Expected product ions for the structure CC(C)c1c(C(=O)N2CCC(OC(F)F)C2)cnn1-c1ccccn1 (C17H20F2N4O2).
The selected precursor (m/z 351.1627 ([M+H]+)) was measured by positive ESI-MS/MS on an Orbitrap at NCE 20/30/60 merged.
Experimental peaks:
214.098 [100]
351.163 [35]
96.044 [20]
186.103 [12]
283.156 [6]
143.073 [6]
145.039 [5]
159.091 [5]
116.050 [4]
196.087 [4]
169.076 [4]
145.076 [4]
164.052 [4]
171.079 [3]
73.044 [3]
68.049 [3]
172.051 [3]
198.066 [3]
199.074 [3]
170.071 [3]
